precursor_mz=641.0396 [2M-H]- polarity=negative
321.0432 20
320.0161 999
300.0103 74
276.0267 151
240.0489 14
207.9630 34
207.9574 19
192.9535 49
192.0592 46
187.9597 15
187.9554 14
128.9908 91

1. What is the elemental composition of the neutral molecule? C12H13ClFNO4S
2. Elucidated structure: O=C(O)C1CCN(S(=O)(=O)c2c(F)cccc2Cl)CC1
3. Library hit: 1-(2-chloro-6-fluorobenzenesulfonyl)piperidine-4-carboxylic acid
4. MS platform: Bruker timsTOF Pro 2
5. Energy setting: 40 eV
6. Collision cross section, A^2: 221.5
